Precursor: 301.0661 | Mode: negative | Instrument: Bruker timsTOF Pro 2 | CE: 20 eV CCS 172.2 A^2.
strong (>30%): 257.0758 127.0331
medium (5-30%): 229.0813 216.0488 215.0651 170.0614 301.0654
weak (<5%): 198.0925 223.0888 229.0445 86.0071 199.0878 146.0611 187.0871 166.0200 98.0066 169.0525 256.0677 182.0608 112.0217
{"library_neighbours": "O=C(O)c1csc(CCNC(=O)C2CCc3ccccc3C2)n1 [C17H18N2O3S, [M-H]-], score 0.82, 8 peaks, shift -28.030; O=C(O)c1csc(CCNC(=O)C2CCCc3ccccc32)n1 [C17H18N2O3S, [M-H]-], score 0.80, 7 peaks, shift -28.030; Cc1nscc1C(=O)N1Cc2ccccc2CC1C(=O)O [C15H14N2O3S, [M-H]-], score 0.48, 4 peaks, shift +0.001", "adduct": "[M-H]-", "neutral_mass": "302.0725", "formula": "C15H14N2O3S", "smiles": "O=C(O)c1csc(CCNC(=O)C2Cc3ccccc32)n1", "name": "2-[2-({bicyclo[4.2.0]octa-1,3,5-trien-7-yl}formamido)ethyl]-1,3-thiazole-4-carboxylic acid"}
